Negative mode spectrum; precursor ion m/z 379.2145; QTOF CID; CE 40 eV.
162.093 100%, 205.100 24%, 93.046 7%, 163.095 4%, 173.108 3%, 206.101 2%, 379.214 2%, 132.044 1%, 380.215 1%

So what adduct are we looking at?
[M-H]-
Formula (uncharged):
C22H28N4O2
Major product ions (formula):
205.100 C11H13N2O2-; 162.093 C10H12NO-; 93.046 C5H5N2-
Annotated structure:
CC(C)NC(=O)c1ccc(C(=O)NCC2CCN(c3ccncc3)CC2)cc1
